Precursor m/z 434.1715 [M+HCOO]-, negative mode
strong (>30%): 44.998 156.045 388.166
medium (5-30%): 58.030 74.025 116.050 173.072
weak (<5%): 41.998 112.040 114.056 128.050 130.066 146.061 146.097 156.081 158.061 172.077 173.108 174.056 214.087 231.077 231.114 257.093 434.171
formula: C23H23N3O3
smiles: O=C1COCC(CC2CN(C(=O)Cn3ccc4ccccc43)c3ccccc32)N1
instrument: Orbitrap ID-X, MSn scans merged into one pseudo-MS2
collision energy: NCE 15/20/40/60 merged
